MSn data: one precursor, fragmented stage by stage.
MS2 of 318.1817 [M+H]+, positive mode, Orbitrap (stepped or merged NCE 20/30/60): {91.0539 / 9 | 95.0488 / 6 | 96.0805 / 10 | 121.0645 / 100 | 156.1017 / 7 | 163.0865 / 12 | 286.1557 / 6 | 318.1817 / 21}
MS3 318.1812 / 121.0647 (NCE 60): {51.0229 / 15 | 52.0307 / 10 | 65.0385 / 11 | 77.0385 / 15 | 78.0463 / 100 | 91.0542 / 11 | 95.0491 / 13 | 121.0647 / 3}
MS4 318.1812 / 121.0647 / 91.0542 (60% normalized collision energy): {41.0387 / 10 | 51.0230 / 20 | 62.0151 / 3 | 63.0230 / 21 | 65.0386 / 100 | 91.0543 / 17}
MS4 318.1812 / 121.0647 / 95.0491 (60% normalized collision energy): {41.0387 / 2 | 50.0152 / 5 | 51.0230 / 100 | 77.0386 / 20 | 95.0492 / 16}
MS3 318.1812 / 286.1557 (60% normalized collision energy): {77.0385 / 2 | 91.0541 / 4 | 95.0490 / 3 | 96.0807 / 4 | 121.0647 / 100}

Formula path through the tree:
C17H24N3O3+, minus C9H15N3O2 gives C8H9O+, minus CH2O gives C7H7+
C17H24N3O3+, minus C9H15N3O2 gives C8H9O+, minus C2H2 gives C6H7O+
C17H24N3O3+, minus CH4O gives C16H20N3O2+
What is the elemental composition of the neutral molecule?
C17H23N3O3
Molecular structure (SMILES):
COCC1(c2nc(Cc3ccc(OC)cc3)no2)CCNCC1
